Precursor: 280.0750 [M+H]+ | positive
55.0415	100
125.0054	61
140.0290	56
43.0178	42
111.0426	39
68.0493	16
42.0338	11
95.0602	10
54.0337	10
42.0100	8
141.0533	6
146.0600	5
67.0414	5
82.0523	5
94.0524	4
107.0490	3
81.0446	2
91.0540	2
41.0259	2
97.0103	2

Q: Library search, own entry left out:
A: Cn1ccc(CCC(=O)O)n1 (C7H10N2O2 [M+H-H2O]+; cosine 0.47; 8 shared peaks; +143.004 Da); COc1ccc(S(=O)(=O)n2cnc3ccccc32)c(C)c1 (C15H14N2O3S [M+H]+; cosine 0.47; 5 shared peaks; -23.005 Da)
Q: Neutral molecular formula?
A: C12H13N3O3S
Q: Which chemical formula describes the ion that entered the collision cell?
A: C12H14N3O3S+
Q: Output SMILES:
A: CSc1ccc(OCc2ncc([N+](=O)[O-])n2C)cc1
Q: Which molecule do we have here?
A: Fexinidazole
Q: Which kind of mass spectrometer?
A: Orbitrap ID-X
Q: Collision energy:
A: 60% (normalized)
